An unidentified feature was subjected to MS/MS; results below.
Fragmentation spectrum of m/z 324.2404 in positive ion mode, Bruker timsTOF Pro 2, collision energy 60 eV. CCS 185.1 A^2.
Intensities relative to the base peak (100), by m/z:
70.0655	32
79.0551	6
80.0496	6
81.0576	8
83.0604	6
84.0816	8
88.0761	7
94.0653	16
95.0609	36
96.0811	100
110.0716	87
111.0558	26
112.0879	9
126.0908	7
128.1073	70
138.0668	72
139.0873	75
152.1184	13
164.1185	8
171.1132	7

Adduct [M+H]+ -> M = 324.2404 - 1.0073 = 323.2331 Da
Candidates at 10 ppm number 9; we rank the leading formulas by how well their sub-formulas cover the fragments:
C16H29N5O2 +3.1 ppm, 100%
C21H29N3 -9.4 ppm, 56%
C11H27F2N9 -8.1 ppm, 41%
With C16H29N5O2, the peak at m/z 139.0873 becomes C7H11N2O+; with C21H29N3 it stays unassigned.
The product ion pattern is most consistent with C16H29N5O2 (mass error +3.1 ppm, RDBE 5).
Fragment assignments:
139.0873 C7H11N2O+, loss of C9H19N3O
138.0668 C6H8N3O+, loss of C10H22N2O
128.1073 C7H14NO+, loss of C9H16N4O
110.0716 C5H8N3+, loss of C11H22N2O2
96.0811 C6H10N+, loss of C10H20N4O2
Which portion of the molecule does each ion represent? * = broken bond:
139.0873 *CCN1CCC(NC(*)=O)C1
138.0668 *C(=O)Nc1c(C)nn(*)c1C
128.1073 *C1CCN(CCOC)C1
110.0716 *Nc1c(C)nn(*)c1C
Output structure n1(C(C)C)nc(C)c(NC(=O)NC2CCN(CCOC)C2)c1C, formula C16H29N5O2.
